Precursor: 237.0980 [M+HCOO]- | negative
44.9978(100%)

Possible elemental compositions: C8H16O5 (+0.1 ppm), C9H20S2 (-4.4 ppm)
Elemental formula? C8H16O5
Precursor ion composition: C9H17O7-
Class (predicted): Carbohydrates and carbohydrate conjugates
Annotation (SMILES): CC(O)CC1OCC(O)C(O)C1O
Identity: Pro-xylane
Which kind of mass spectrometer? Orbitrap ID-X
Which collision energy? NCE 60
